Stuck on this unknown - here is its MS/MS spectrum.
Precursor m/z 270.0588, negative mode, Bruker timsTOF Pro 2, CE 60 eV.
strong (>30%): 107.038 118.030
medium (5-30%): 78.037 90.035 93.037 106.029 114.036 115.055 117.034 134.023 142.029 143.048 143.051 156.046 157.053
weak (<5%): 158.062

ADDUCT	[M-H]-
FORMULA	C12H11F2NO4
GROUPS	carboxylic acid, amide, phenol, benzene ring
SMILES	CC1(C(=O)Nc2ccc(O)c(C(=O)O)c2)CC1(F)F
